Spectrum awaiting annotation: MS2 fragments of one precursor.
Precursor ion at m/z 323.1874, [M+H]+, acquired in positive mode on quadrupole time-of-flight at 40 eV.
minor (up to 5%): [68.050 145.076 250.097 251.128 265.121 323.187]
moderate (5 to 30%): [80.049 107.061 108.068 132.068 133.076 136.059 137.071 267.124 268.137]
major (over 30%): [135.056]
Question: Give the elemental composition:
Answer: C19H22N4O
Question: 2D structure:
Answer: C(C1CC1)N1CCN(C(=O)c2ccc(NC)nc2)c2ccccc21
